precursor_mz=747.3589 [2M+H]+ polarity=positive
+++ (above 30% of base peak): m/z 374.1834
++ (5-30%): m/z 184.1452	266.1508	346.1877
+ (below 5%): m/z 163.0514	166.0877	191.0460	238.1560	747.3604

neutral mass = 373.1750
formula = C18H23N5O4
smiles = O=C(CCc1nc(-c2ccco2)no1)N1CCCC(N2CCNCC2=O)C1
name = 1-(1-{3-[3-(furan-2-yl)-1,2,4-oxadiazol-5-yl]propanoyl}piperidin-3-yl)piperazin-2-one
instrument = Bruker timsTOF Pro 2
collision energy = 20/40/60 eV combined
ccs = 251.1
